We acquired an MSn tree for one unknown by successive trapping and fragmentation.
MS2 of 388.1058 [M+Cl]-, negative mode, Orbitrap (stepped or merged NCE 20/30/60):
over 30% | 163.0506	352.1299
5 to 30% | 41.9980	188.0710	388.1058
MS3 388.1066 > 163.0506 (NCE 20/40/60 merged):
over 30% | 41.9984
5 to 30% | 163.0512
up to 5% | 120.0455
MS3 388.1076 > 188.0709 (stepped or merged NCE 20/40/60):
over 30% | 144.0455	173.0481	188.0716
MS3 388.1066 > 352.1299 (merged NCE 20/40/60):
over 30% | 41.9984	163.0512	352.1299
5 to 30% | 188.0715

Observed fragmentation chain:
C19H19ClN3O4- -(C11H12ClNO2)-> C8H7N2O2-
C19H19ClN3O4- -(C8H9ClN2O2)-> C11H10NO2-
C19H19ClN3O4- -(ClH)-> C19H18N3O4-
Neutral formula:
C19H19N3O4
Annotation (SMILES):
COc1cccc(N2CC(NC(=O)c3cccc(C(N)=O)c3)CC2=O)c1
